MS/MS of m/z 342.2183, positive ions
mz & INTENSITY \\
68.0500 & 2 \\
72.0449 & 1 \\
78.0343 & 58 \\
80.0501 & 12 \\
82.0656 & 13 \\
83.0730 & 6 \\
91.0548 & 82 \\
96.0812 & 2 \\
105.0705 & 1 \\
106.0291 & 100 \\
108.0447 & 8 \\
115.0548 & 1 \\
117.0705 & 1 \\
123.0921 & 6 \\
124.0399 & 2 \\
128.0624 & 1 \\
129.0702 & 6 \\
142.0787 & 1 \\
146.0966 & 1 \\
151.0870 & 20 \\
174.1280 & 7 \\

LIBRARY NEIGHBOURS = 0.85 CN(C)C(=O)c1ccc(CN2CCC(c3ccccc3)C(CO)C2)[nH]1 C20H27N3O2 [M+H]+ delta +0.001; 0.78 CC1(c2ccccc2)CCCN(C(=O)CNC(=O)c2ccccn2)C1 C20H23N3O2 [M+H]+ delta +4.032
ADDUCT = [M+H]+
CANDIDATE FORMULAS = C20H27N3O2 (+2.0 ppm), C18H32NO3P (-2.8 ppm), C15H28ClN7 (+4.5 ppm), C14H29F2N3O4 (-4.7 ppm), C17H28F5N (-9.3 ppm); 30 CHNOPSFCl formulas within 10 ppm
FORMULA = C20H27N3O2
GROUPS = amide, alcohol, tertiary amine, benzene ring, piperidine
SMILES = CN(C)C(=O)c1ccc(CN2CCCC(CO)(c3ccccc3)C2)[nH]1
INSTRUMENT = Bruker timsTOF Pro 2
COLLISION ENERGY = 60 eV
CCS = 184.3
